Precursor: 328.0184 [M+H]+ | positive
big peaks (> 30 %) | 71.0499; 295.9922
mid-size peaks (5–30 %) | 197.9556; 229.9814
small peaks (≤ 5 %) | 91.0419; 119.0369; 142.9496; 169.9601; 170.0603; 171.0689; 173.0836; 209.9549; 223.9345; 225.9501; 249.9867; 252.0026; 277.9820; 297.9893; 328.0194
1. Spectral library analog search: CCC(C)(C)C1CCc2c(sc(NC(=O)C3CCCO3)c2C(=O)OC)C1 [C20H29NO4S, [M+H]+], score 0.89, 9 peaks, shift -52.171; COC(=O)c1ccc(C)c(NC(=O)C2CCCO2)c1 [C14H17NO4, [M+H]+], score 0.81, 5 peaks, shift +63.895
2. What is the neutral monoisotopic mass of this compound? 327.0106
3. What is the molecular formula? C13H14BrNO4
4. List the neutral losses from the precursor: CH4O (methanol) to 295.9922
5. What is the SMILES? COC(=O)c1ccc(Br)cc1NC(=O)C1CCCO1
6. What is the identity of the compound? methyl 4-bromo-2-(oxolane-2-amido)benzoate
7. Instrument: Bruker timsTOF Pro 2
8. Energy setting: stepped 20/40/60 eV
9. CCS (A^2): 163.1
